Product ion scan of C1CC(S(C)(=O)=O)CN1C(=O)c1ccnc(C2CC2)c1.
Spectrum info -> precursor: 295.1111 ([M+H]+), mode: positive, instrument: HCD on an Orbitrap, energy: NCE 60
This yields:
Intense [over 30%]: [119.0726,175.0864]
Moderate [5 to 30%]: [118.0648,120.0804,151.0624,160.1119,187.0864,215.1178]
